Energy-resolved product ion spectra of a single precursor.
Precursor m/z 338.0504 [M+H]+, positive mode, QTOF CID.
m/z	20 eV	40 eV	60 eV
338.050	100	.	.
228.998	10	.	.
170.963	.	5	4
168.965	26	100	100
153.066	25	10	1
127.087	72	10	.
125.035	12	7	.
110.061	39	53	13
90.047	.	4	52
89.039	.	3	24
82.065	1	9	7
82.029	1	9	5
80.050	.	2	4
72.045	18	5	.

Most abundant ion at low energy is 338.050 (C14H17BrN3O2+); at high energy it is 168.965 (C7H6Br+).
Interpreted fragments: 228.998 C8H10BrN2O+, 168.965 C7H6Br+, 153.066 C7H9N2O2+, 127.087 C6H11N2O+, 125.035 C5H5N2O2+, 110.061 C6H8NO+, 90.047 C7H6+, 89.039 C7H5+
What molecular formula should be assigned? C14H16BrN3O2
Translate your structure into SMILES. CCc1cc(CNC(=O)NCc2cccc(Br)c2)on1
